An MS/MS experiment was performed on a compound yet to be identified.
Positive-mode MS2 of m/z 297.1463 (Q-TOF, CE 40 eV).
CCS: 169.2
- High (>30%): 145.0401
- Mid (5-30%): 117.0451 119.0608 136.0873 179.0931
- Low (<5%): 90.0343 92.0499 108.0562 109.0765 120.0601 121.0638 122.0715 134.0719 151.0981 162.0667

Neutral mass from [M+H]+: 297.1463 - 1.0073 = 296.1390 Da.
30 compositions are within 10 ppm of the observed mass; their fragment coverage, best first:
C12H17FN6O2 -2.3 ppm, 100%
C12H20N6OS -9.8 ppm, 100%
C15H16N6O +1.6 ppm, 99%
Tied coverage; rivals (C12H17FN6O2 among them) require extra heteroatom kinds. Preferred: C15H16N6O, +1.6 ppm, RDBE 11.
Here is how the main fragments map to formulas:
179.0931 C8H11N4O+, loss of C7H6N2
145.0401 C8H5N2O+, loss of C7H12N4
136.0873 C7H10N3+, loss of C8H7N3O
119.0608 C7H7N2+, loss of C8H10N4O
117.0451 C7H5N2+, loss of C8H12N4O
Confirmed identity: 1-{imidazo[1,2-a]pyridine-3-carbonyl}-2-(1H-1,2,4-triazol-3-yl)piperidine, C15H16N6O, O=C(c1cnc2ccccn12)N1CCCCC1c1nc[nH]n1
